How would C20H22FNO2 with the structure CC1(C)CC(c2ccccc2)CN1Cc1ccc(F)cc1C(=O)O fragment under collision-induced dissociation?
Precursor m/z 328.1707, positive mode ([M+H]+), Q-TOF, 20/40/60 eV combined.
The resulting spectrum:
    77.0395;43
    91.0548;127 (C7H7+)
    97.0454;92 (C6H6F+)
    115.0548;68
    117.0705;315
    131.0862;27
    151.0197;34 (C8H4FO2+)
    153.0352;383 (C8H6FO2+)
    159.1175;80
    328.1719;999 (C20H23FNO2+)
